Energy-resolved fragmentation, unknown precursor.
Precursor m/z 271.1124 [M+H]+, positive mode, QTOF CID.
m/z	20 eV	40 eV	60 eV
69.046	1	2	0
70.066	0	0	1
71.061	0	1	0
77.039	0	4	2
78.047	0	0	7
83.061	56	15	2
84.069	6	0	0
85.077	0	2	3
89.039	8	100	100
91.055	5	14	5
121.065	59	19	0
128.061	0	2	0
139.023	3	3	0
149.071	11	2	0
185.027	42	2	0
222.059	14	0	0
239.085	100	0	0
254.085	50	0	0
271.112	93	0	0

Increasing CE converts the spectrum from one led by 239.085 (C11H15N2O2S+) to one led by 89.039 (C7H5+).
1. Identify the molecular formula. C12H18N2O3S
2. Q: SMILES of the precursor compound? COCc1cccc(S(=O)(=O)N2CCC(N)C2)c1
3. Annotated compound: (3S)-1-[3-(methoxymethyl)benzenesulfonyl]pyrrolidin-3-amine
